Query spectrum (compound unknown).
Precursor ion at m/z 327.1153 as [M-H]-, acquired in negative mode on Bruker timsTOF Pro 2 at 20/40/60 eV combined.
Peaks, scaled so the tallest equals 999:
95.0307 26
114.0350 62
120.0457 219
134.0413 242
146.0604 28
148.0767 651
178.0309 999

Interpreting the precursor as [M-H]- gives M = 327.1153 + 1.0073, i.e. 328.1226 Da.
Of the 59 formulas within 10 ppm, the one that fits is C18H17FN2O3 (+0.8 ppm, RDBE 11).
Product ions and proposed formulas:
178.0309 C9H5FNO2-, loss of C9H11NO
148.0767 C9H10NO-, loss of C9H6FNO2
134.0413 C8H5FN-, loss of C10H11NO3
120.0457 C7H6NO-, loss of C11H10FNO2
114.0350 C8H4N-, loss of C10H12FNO3
Structure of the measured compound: 3-fluoro-N-[2-(8-hydroxy-1,2,3,4-tetrahydroquinolin-1-yl)-2-oxoethyl]benzamide, C18H17FN2O3, O=C(NCC(=O)N1CCCc2cccc(O)c21)c1cccc(F)c1.
